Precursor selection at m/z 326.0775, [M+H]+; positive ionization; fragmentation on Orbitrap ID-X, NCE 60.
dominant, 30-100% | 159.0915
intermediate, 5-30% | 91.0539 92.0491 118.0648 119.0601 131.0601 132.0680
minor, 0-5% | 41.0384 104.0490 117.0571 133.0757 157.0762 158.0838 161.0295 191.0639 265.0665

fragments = 159.0915 C10H11N2+, 132.0680 C8H8N2+, 131.0601 C8H7N2+, 119.0601 C7H7N2+
formula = C17H15N3S2
rdbe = 12
groups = thioether; benzene ring; imidazole; thiazole
smiles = CCn1c(CSc2nc3ccccc3s2)nc2ccccc21
